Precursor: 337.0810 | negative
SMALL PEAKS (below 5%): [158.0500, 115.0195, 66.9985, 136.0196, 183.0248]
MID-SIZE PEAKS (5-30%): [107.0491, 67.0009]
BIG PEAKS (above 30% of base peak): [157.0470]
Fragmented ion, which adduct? [M-H]-
Formula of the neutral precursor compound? C16H13F3N2O3
Structure, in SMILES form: NC(=O)c1cc(NC(=O)Cc2cccc(OC(F)F)c2)ccc1F
What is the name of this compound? 5-{2-[3-(difluoromethoxy)phenyl]acetamido}-2-fluorobenzamide
Instrument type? Bruker timsTOF Pro 2
Energy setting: 40 eV
CCS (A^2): 177.7
